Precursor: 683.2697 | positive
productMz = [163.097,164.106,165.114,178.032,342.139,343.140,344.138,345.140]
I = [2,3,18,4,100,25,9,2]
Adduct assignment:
[2M+H]+
Empirical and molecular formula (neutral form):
C17H19N5OS
SMILES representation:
n12c(nnc1C1CC1)CN(Cc1nc(-c3ccsc3)oc1C)CC2
Instrument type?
Bruker timsTOF Pro 2
Collision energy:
40 eV
Collision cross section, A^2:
251.3
